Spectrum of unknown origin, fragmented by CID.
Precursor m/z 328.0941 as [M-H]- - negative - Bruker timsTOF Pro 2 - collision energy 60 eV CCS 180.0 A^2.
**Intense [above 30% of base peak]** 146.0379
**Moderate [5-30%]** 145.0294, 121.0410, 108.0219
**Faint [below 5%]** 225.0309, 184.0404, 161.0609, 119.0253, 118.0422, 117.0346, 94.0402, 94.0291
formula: C16H15N3O5
smiles: COc1cccc2c1OCC(C(=O)Nc1ccn(CC(=O)O)n1)=C2
